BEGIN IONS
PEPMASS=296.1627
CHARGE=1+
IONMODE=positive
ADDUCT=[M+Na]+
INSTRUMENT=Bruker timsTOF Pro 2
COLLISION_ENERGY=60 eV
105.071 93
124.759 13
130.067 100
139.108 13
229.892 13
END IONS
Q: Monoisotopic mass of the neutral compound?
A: 273.1729
Q: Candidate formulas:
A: C17H23NO2 (+2.2 ppm), C7H21F2N7O2 (+3.7 ppm), C12H24ClN5 (+5.3 ppm); 7 CHNOPSFCl formulas within 10 ppm
Q: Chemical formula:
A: C17H23NO2
Q: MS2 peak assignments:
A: 130.067 C9H8N+; 105.071 C8H9+
Q: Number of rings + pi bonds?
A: 7
Q: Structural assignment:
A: O=C(CC1(O)CCCCC1)NC1(c2ccccc2)CC1
